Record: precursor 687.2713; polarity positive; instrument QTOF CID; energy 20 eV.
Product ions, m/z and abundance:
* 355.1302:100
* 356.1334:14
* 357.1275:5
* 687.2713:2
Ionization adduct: [2M+Na]+
Elemental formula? C17H21ClN4O
Precursor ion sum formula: C34H42Cl2N8NaO2+
